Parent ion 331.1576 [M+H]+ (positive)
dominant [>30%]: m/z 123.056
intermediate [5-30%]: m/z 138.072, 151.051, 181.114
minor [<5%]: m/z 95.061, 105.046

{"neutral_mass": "330.1492", "formula": "C17H19FN4O2", "fragments": "181.114 C10H14FN2+, 151.051 C7H7N2O2+, 138.072 C8H9FN+", "smiles": "Cc1ccc(=O)n(CC(=O)N2CCN(c3ccccc3F)CC2)n1", "name": "2-{2-[4-(2-fluorophenyl)piperazin-1-yl]-2-oxoethyl}-6-methyl-2,3-dihydropyridazin-3-one", "instrument": "Bruker timsTOF Pro 2", "collision_energy": "40 eV", "ccs": "170.5"}
